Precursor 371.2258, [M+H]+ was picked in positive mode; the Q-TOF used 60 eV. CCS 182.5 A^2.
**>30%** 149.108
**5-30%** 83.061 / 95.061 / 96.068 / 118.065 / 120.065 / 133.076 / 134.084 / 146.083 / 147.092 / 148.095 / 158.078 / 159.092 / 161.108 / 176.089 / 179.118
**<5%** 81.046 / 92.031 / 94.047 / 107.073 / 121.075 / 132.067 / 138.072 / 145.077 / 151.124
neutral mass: 370.2180
precursor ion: C18H29F2N4O2+
fragments: 161.108 C10H13N2+; 149.108 C9H13N2+; 148.095 C7H12F2N+; 147.092 C9H11N2+; 134.084 C8H10N2+; 133.076 C8H9N2+; 96.068 C5H8N2+; 95.061 C5H7N2+
formula: C18H28F2N4O2
name: 1-(2,2-difluoroethyl)-N-[(1-methyl-1H-imidazol-2-yl)(oxan-4-yl)methyl]piperidine-4-carboxamide
smiles: C(F)(F)CN1CCC(C(=O)NC(c2nccn2C)C2CCOCC2)CC1
